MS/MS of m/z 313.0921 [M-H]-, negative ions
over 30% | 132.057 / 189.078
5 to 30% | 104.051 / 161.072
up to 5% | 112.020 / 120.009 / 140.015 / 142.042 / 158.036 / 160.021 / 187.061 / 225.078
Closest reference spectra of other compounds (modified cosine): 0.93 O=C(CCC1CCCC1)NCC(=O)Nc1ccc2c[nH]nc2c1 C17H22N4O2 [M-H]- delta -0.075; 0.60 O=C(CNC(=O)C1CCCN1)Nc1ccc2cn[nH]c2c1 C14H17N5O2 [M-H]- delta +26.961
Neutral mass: 314.0991
Which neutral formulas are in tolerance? C13H13F3N4O2 (+1.0 ppm), C15H17ClF2N2O (-1.2 ppm), C11H10N10O2 (+1.8 ppm), C8H20ClN6O3P (-9.3 ppm); 55 CHNOPSFCl formulas within 10 ppm
Which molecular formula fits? C13H13F3N4O2
Annotated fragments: 189.078 C9H9N4O-; 187.061 C9H7N4O-; 158.036 C8H4N3O-; 132.057 C7H6N3-
Ring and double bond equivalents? 8
Any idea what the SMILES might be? O=C(CCC(F)(F)F)NCC(=O)Nc1ccc2c[nH]nc2c1
Instrument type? Bruker timsTOF Pro 2
Which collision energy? 40 eV
Collision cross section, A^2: 173.3
